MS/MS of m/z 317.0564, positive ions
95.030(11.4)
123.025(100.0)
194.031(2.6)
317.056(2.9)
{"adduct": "[M+H]+", "candidate_formulas": "C16H10F2N2OS (+3.0 ppm), C10H13Cl2F3N4 (+6.9 ppm), C9H11F3N2O7 (-8.6 ppm); 85 CHNOPSFCl formulas within 10 ppm", "formula": "C16H10F2N2OS", "rdbe": "12", "smiles": "O=C(Nc1scnc1-c1ccc(F)cc1)c1ccccc1F", "instrument": "Bruker timsTOF Pro 2", "collision_energy": "40 eV"}
